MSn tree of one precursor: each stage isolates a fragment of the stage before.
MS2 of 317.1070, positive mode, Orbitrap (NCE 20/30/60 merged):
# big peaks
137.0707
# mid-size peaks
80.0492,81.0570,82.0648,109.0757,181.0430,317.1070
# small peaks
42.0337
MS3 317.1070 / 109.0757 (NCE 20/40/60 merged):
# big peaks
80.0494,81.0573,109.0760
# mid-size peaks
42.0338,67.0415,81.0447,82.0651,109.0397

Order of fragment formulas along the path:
C15H17N4O2S+, minus C9H8N2O2S gives C6H9N2+
Q: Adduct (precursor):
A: [M+H]+
Q: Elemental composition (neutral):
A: C15H16N4O2S
Q: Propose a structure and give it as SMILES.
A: Cc1c(C)sc2ncn(Cc3cnc(OC)nc3C)c(=O)c12
